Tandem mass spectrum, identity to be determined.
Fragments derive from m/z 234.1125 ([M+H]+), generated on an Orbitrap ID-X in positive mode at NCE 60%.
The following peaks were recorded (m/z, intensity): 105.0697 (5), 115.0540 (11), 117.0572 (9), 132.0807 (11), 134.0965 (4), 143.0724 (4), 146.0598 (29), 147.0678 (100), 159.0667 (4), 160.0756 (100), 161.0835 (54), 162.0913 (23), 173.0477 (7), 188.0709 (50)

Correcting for [M+H]+, the parent compound comes out at 234.1125 - 1.0073 = 233.1052 Da.
Accurate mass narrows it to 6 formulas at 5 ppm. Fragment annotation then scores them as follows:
C13H15NO3 +0.1 ppm, 99%
C6H15N7OS -2.8 ppm, 14%
C8H16ClN5O +3.8 ppm, 88%
C7H16N5O2P +4.6 ppm, 99%
C10H16FNO4 -4.8 ppm, 14%
Tie-break: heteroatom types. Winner C13H15NO3 (+0.1 ppm, RDBE 7); runner-up C7H16N5O2P needs more element kinds.
Peak-by-peak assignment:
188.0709 C11H10NO2+, loss of ethanol (C2H6O)
173.0477 C10H7NO2+, loss of C3H9O
162.0913 C10H12NO+, loss of C3H4O2
161.0835 C10H11NO+, loss of C3H5O2
160.0756 C10H10NO+, loss of C3H6O2 (methyl acetate or propionic acid)
147.0678 C9H9NO+, loss of C4H7O2
146.0598 C9H8NO+, loss of C4H8O2
132.0807 C9H10N+, loss of C4H6O3
117.0572 C8H7N+, loss of C5H9O3
Likely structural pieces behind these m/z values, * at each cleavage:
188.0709 *C(=O)c1c(C)n(C)c2ccc(O)cc12
162.0913 *c1c(C)n(C)c2ccc(O)cc12
161.0835 *c1c(C)n(C)c2ccc(O)cc12
160.0756 *c1c(C)n(C)c2ccc(O)cc12
Which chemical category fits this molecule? Indolecarboxylic acids and derivatives
These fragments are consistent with Mecarbinate, C13H15NO3 (CCOC(=O)c1c(C)n(C)c2ccc(O)cc12).
